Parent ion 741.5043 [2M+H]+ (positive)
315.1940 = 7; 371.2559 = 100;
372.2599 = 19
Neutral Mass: 370.2481
Formula: C20H30N6O
Smiles: Cn1cncc1C1CNCC1CNC(=O)c1cc(C2CC2)n(C(C)(C)C)n1
Instrument: Bruker timsTOF Pro 2
Collision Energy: 40 eV
Ccs: 276.6
